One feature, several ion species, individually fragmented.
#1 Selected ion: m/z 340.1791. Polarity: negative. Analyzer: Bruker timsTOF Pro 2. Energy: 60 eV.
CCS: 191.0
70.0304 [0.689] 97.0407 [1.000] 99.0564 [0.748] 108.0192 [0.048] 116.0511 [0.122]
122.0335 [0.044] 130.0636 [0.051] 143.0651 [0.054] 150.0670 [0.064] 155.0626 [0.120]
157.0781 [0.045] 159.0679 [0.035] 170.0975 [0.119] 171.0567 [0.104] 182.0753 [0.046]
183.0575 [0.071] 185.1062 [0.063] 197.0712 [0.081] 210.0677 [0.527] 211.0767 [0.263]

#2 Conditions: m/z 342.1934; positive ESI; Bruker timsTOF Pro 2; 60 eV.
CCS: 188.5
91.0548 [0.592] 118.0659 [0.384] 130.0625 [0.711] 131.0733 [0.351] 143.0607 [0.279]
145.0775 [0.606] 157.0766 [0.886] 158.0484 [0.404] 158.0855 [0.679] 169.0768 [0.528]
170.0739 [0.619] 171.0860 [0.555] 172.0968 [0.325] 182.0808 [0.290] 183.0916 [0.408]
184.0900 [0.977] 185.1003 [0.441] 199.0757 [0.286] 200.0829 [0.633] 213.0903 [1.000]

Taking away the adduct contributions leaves 341.1864 from 340.1791 as [M-H]-; 341.1861 from 342.1934 as [M+H]+.
1. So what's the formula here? C18H23N5O2
2. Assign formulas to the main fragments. from the [M+H]+ precursor, 200.0829 C11H10N3O+; 170.0739 C10H8N3+; 158.0855 C10H10N2+; 157.0766 C10H9N2+; 130.0625 C4H8N3O2+
3. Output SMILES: CCCc1c(NC(=O)N2CCNC(=O)C2)cnn1-c1ccc(C)cc1
4. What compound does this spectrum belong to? N-[1-(4-methylphenyl)-5-propyl-1H-pyrazol-4-yl]-3-oxopiperazine-1-carboxamide
